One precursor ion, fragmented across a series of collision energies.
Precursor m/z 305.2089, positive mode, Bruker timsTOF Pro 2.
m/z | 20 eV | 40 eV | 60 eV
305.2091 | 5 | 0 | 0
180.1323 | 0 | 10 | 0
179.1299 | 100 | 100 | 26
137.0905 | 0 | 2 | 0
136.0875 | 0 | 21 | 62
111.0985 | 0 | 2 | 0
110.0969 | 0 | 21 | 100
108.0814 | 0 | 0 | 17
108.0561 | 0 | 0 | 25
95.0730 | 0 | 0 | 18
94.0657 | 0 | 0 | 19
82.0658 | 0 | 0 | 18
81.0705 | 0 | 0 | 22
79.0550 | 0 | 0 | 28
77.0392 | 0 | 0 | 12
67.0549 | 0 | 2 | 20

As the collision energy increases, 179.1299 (C9H15N4+) gives way to 110.0969 (C7H12N+) as the dominant ion.
adduct	[M+H]+
formula	C15H24N6O
smiles	n1c(CC(C)C)noc1CN1CCCC(Cn2cncn2)C1
